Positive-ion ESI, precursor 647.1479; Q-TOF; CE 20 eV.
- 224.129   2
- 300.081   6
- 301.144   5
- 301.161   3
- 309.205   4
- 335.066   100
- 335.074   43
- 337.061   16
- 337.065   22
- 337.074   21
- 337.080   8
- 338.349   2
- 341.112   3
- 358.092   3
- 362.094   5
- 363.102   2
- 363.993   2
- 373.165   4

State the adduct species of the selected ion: [2M+Na]+. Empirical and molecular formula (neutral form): C16H13ClN4O.
